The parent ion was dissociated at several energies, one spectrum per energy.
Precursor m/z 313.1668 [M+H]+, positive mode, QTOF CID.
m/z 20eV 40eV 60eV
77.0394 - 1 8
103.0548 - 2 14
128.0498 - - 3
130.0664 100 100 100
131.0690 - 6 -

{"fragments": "130.0664 C9H8N+", "formula": "C17H20N4O2", "smiles": "Cc1noc(C2CN(Cc3cccc4[nH]ccc34)CC(C)O2)n1"}
